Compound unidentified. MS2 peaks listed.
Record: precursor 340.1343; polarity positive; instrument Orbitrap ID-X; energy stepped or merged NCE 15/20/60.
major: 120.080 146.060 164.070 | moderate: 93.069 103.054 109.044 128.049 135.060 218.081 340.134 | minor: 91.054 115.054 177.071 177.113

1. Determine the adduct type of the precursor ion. [M+H-H2O]+
2. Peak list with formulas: 218.081 C12H12NO3+; 164.070 C9H10NO2+; 146.060 C9H8NO+; 135.060 C9H8F+; 128.049 C9H6N+; 120.080 C8H10N+; 109.044 C7H6F+; 103.054 C8H7+
3. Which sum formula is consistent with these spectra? C20H20FNO4
4. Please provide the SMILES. O=C(CCCC(O)c1ccc(F)cc1)N1C(=O)OCC1c1ccccc1
